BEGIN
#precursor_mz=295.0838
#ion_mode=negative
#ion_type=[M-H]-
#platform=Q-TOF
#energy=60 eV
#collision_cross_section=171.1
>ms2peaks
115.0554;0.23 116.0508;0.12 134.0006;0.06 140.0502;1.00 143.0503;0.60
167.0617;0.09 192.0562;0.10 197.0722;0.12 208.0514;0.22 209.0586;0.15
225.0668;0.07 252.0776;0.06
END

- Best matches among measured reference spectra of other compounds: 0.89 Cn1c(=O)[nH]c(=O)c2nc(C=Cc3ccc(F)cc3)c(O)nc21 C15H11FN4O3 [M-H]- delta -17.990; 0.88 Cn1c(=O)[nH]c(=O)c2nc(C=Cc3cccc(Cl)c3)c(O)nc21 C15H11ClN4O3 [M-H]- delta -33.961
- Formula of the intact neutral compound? C15H12N4O3
- Structure, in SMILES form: Cn1c(=O)[nH]c(=O)c2nc(C=Cc3ccccc3)c(O)nc21
